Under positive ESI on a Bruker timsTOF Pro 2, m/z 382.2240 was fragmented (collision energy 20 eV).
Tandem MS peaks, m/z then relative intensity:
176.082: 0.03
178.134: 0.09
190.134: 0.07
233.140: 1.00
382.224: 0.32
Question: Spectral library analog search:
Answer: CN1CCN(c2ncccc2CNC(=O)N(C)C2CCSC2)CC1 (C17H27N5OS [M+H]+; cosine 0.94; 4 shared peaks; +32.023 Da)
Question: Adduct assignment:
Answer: [M+H]+
Question: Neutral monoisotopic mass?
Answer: 381.2165
Question: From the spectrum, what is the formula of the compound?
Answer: C21H27N5O2
Question: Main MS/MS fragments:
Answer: 233.140 C12H17N4O+; 190.134 C11H16N3+; 178.134 C10H16N3+
Question: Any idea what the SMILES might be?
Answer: CN1CCN(c2ncccc2CNC(=O)NC2c3ccccc3CC2O)CC1
Question: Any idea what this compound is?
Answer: 3-[(1S,2R)-2-hydroxy-2,3-dihydro-1H-inden-1-yl]-1-{[2-(4-methylpiperazin-1-yl)pyridin-3-yl]methyl}urea
